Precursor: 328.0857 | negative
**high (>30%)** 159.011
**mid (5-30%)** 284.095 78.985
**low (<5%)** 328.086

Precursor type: [M-H]-
Which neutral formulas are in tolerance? C14H19NO6S (-1.0 ppm), C10H15F4N5OS (-1.1 ppm), C11H17F2NO8 (+2.3 ppm), C13H14F3N5S (+2.4 ppm), C9H13FN9O2P (+4.8 ppm); 27 CHNOPSFCl formulas within 5 ppm
What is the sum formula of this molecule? C14H19NO6S
Annotated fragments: 284.095 C13H18NO4S-, 159.011 C6H7O3S-, 78.985 CH3O2S-
Losses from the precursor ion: CO2 (carbon dioxide) to 284.095
How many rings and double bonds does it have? 6
Identify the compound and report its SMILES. Cc1oc(C(=O)N2CCCCC2CC(=O)O)cc1S(C)(=O)=O
Which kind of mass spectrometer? Orbitrap ID-X
Which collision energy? NCE 30
